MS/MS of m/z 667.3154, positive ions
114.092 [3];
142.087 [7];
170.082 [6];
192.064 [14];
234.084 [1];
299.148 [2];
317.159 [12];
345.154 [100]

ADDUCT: [2M+Na]+
NEUTRAL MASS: 322.1641
FORMULA: C15H22N4O4
SMILES: CN(Cc1noc(C2CC2)n1)C(=O)CN1CCCCC(O)C1=O
INSTRUMENT: Bruker timsTOF Pro 2
COLLISION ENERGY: 60 eV
CCS: 242.6
